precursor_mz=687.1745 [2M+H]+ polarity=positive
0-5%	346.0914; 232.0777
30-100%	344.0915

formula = C13H17N3O6S
instrument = Bruker timsTOF Pro 2
collision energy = 20 eV
ccs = 231.3
